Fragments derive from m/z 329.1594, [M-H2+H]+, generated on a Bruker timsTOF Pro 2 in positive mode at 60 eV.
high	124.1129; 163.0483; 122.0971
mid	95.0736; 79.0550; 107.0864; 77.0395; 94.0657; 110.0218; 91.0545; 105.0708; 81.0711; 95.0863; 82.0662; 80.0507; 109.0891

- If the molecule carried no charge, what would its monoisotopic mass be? 330.1667
- Formulas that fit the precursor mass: C17H30O2S2 (-2.9 ppm), C15H21F3N4O (+3.1 ppm), C9H23FN6O6 (+4.4 ppm), C16H30Cl2F2 (-4.5 ppm), C13H26N6S2 (+5.3 ppm); 42 CHNOPSFCl formulas within 10 ppm
- What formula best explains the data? C15H21F3N4O
- Which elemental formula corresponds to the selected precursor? C15H20F3N4O+
- Peak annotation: 163.0483 C6H6F3N2+, 124.1129 C8H14N+, 95.0863 C7H11+, 91.0545 C7H7+, 82.0662 C5H8N+, 81.0711 C6H9+
- Proposed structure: Cn1nc(CNC(=O)C23CCCCC2NCC3)cc1C(F)(F)F
